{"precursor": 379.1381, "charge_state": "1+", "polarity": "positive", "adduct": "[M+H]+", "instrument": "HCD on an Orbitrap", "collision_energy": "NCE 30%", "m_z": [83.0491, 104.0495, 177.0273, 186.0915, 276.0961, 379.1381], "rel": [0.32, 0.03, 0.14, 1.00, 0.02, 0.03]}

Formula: C18H17F3N4O2
Smiles: Cc1oc(-c2ccccc2)nc1CCNC(=O)c1cn(C)nc1C(F)(F)F
